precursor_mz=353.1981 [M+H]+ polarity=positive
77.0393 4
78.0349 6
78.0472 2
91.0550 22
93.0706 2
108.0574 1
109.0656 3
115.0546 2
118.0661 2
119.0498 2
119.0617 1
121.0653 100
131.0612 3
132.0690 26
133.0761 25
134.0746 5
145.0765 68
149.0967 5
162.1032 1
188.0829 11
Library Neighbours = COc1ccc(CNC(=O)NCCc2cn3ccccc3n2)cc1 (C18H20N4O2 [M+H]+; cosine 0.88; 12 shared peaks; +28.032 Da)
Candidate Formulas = C17H33FO2S2 (+0.6 ppm), C18H29N2O3P (-2.1 ppm), C20H24N4O2 (+2.5 ppm), C16H30ClFN2O3 (-5.9 ppm), C13H21FN10O (+6.9 ppm); 38 CHNOPSFCl formulas within 10 ppm
Formula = C20H24N4O2
Precursor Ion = C20H25N4O2+
Fragments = 145.0765 C9H9N2+, 133.0761 C8H9N2+, 132.0690 C8H8N2+, 121.0653 C8H9O+, 91.0550 C7H7+
Rdbe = 11
Smiles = c1cc(C(CC)NC(=O)NCCc2cn3ccccc3n2)ccc1OC
Name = 3-(2-{imidazo[1,2-a]pyridin-2-yl}ethyl)-1-[1-(4-methoxyphenyl)propyl]urea
Instrument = Bruker timsTOF Pro 2
Collision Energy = 60 eV
Ccs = 186.9
